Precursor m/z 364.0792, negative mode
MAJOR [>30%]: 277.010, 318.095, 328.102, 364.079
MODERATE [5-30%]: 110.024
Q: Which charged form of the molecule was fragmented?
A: [M+Cl]-
Q: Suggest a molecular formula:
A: C13H14F3N5O2
Q: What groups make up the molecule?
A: urea; pyridine; morpholine; trifluoromethyl
Q: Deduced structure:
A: C(=O)(NCc1nnc2cc(C(F)(F)F)ccn12)N1CCOCC1
Q: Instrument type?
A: Orbitrap ID-X
Q: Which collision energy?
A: NCE 20%
